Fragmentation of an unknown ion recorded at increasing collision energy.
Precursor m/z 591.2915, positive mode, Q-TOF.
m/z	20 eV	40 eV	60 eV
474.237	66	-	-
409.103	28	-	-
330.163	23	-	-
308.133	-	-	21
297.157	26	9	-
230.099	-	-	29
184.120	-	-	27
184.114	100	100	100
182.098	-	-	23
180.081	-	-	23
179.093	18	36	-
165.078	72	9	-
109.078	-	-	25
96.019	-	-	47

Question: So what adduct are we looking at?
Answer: [2M+H]+
Question: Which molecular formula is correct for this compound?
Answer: C16H17N5O
Question: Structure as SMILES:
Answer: O=C(c1c[nH]nn1)N1CCCCC1c1cc2ccccc2[nH]1
Question: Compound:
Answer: 2-[1-(1H-1,2,3-triazole-4-carbonyl)piperidin-2-yl]-1H-indole
